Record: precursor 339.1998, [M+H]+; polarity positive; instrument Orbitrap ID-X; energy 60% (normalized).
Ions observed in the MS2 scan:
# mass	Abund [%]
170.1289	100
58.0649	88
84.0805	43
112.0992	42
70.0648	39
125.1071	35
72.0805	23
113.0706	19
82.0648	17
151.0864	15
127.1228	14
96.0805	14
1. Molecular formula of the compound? C14H25F3N4O2
2. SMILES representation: C(=O)(NCC1CN(C)CCN1C)N1CCC(O)(C(F)(F)F)CC1
